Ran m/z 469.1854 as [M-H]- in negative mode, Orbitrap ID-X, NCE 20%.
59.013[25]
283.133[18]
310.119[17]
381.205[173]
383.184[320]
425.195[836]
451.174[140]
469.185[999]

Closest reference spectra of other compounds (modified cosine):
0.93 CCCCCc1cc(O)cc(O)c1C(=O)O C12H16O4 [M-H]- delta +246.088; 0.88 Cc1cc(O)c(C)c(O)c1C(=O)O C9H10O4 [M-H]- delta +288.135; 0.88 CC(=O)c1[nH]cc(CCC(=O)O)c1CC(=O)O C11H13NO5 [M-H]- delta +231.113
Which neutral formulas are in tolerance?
C15H23F5N10O2 (+0.2 ppm), C15H32ClFN10S2 (+0.3 ppm), C26H30O8 (-3.0 ppm), C22H26F4N4O3 (-3.0 ppm), C23H24F6N4 (+4.6 ppm); 130 CHNOPSFCl formulas within 5 ppm
So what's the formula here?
C26H30O8
Fragment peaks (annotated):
451.174 C26H27O7-, 425.195 C25H29O6-, 383.184 C23H27O5-, 381.205 C24H29O4-
Identify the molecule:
Physodic acid
Resolved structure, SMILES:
CCCCCC(=O)Cc1cc(O)cc2c1C(=O)Oc1cc(O)c(C(=O)O)c(CCCCC)c1O2
Found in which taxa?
Hypogymnia vittata, Hypogymnia tubulosa, Hypogymnia physodes and 1 more
